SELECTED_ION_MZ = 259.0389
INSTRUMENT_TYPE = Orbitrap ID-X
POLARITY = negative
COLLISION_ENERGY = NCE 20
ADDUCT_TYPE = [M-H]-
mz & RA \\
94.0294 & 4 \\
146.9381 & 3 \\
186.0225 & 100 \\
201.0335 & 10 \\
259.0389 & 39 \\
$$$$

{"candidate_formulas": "C8H14ClFO6 (-0.5 ppm), C12H9ClN4O (-1.2 ppm), C10H5FN6O2 (+1.4 ppm), C9H12N2O5S (-2.0 ppm); 24 CHNOPSFCl formulas within 5 ppm", "formula": "C9H12N2O5S", "fragments": "201.0335 C7H9N2O3S-; 186.0225 C7H8NO3S-; 94.0294 C5H4NO-", "rdbe": "5", "groups": "carboxylic acid; sulfonamide; pyridine", "smiles": "c1nc(OCC)ccc1S(=O)(=O)NCC(=O)O"}
